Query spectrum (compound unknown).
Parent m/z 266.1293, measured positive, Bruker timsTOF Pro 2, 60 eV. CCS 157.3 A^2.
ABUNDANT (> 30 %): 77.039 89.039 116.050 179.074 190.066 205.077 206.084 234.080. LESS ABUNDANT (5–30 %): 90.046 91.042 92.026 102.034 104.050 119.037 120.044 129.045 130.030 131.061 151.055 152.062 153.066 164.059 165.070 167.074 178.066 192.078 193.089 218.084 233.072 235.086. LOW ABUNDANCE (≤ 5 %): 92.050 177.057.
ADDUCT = [M+H]+
FORMULA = C16H15N3O
SMILES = CNC(=O)c1ccccc1NCc1ccccc1C#N
